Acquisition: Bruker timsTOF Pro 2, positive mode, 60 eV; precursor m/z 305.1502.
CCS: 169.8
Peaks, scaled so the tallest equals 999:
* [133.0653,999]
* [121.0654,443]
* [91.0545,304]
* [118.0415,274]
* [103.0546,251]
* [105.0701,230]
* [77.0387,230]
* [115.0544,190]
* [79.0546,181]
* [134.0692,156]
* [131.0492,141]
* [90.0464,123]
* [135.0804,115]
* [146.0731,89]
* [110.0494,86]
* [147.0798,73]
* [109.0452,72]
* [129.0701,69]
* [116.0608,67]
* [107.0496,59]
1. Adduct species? [M+H]+
2. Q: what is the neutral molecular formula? C16H20N2O4
3. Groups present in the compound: methoxy, benzene ring
4. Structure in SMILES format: COCc1noc(C2(c3ccc(OC)cc3)CCOCC2)n1
